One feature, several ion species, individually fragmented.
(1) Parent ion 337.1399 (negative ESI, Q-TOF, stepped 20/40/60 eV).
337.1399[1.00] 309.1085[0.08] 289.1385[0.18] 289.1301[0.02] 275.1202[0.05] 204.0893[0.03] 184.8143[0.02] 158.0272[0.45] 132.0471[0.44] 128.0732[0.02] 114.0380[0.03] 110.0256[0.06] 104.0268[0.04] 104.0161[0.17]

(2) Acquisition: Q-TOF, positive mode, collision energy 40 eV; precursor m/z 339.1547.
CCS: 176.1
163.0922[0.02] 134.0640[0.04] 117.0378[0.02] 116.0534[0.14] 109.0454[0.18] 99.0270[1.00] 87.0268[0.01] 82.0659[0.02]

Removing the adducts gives 338.1472 from 337.1399 as [M-H]-, 338.1474 from 339.1547 as [M+H]+.
Question: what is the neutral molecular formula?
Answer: C17H23FN2O2S
Question: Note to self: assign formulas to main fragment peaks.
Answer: from the [M-H]- precursor, 309.1085 C15H18FN2O2S-; 289.1385 C16H21N2OS-; 275.1202 C15H16FN2O2-; 158.0272 C6H8NO2S-; 110.0256 C5H4NO2-
Question: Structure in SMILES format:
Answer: O=C(NCC1(O)CCSC1)NCC1(c2ccc(F)cc2)CCC1
